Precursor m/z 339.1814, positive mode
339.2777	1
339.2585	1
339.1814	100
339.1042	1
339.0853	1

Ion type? [M+H]+. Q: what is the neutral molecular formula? C19H22N4O2. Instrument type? Orbitrap ID-X. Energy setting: NCE 20.
